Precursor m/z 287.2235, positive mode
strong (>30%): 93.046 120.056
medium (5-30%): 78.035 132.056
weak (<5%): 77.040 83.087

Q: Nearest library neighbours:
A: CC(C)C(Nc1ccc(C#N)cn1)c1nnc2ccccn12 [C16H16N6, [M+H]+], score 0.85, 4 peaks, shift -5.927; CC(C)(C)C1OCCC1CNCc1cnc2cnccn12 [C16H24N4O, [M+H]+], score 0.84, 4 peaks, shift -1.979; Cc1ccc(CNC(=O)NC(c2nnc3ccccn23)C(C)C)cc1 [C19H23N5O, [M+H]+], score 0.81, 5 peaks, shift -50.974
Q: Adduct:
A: [M+H]+
Q: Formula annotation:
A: C17H26N4
Q: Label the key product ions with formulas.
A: 132.056 C7H6N3+, 120.056 C6H6N3+
Q: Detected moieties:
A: secondary amine; pyridine
Q: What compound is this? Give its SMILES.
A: CC(C)(C)C1CCC(NCc2nnc3ccccn23)CC1
Q: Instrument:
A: Bruker timsTOF Pro 2
Q: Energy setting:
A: 60 eV
Q: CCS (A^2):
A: 175.8
